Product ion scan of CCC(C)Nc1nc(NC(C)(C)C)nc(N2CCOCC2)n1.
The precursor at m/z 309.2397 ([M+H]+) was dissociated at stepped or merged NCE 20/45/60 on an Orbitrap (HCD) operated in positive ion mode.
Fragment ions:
over 30%:
153.0883	197.1145 [C7H13N6O+]	253.1769 [C11H21N6O+]	309.2395 [C15H29N6O+]
5 to 30%:
85.0508	111.0665
up to 5%:
57.0698 [C4H9+]
